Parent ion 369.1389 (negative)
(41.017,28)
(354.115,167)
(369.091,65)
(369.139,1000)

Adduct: [M-H]-
Formula: C19H22N4O2S
Fragments: 354.115 C18H18N4O2S-
Smiles: COc1ccc2[nH]cc(CC(=O)NC3CCN(c4nccs4)CC3)c2c1
Instrument: Orbitrap ID-X
Collision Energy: NCE 20
